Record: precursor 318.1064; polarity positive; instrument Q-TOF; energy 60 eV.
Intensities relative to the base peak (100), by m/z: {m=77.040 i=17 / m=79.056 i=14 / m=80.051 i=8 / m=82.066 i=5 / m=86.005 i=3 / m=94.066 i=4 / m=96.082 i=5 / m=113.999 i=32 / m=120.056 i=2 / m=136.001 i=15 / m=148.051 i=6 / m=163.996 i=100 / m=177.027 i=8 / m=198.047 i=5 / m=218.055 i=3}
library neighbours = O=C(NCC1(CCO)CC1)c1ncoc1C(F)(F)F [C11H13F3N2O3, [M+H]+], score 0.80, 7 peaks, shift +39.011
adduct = [M+H]+
neutral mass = 317.0987
candidate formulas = C13H14F3N3O3 (+1.3 ppm), C11H19F3NO4P (-4.0 ppm), C7H15F3N7O2P (+4.5 ppm), C12H19ClF3NO3 (-4.5 ppm), C8H17F2N5O4S (+6.9 ppm); 52 CHNOPSFCl formulas within 10 ppm
formula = C13H14F3N3O3
fragments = 177.027 C6H4F3N2O+, 163.996 C5HF3NO2+, 136.001 C4HF3NO+, 96.082 C6H10N+, 82.066 C5H8N+
groups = amide, lactam, pyrrolidine, trifluoromethyl
smiles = CN1CC2CCC(CC1=O)N2C(=O)c1ncoc1C(F)(F)F
name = rac-(1R,6S)-3-methyl-9-[5-(trifluoromethyl)-1,3-oxazole-4-carbonyl]-3,9-diazabicyclo[4.2.1]nonan-4-one
